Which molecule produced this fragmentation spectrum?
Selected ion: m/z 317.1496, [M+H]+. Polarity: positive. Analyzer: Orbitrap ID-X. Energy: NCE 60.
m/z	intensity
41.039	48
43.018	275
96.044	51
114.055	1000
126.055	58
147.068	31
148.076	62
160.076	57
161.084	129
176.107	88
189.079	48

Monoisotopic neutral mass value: 316.1423. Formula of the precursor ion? C17H21N2O4+. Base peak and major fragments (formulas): 176.107 C11H14NO+, 161.084 C10H11NO+, 160.076 C10H10NO+, 148.076 C9H10NO+, 126.055 C6H8NO2+, 114.055 C5H8NO2+, 96.044 C5H6NO+, 43.018 C2H3O+. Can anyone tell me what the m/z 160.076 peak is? C10H10NO+. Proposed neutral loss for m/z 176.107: C6H7NO3. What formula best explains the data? C17H20N2O4. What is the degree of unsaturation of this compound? 9. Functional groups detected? amide, methoxy, benzene ring. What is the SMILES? COc1cccc2c1N(C(=O)COCc1cc(C)on1)CCC2.
